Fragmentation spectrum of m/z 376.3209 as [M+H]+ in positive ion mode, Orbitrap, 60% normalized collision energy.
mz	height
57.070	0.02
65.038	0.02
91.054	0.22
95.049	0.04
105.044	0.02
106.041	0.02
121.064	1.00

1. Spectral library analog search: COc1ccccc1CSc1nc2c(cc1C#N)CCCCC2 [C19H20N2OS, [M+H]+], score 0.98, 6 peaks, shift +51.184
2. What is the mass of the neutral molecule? 375.3137
3. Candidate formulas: C24H41NO2 (-0.3 ppm), C19H42ClN5 (+2.0 ppm), C17H41N7S (-2.1 ppm), C21H42FNO3 (-3.3 ppm), C17H38FN7O (+3.8 ppm)
4. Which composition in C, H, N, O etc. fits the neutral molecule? C24H41NO2
5. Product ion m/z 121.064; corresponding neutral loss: C16H33NO
6. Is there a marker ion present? 91.054 = benzyl/tropylium
7. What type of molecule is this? Benzenoids > Phenol ethers
8. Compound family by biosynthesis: Fatty acids / Fatty amides
9. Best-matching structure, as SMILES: CCCCCCCCCCCCCCCC(=O)NCc1cccc(OC)c1
10. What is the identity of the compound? N-(3-Methoxybenzyl)palmitamide
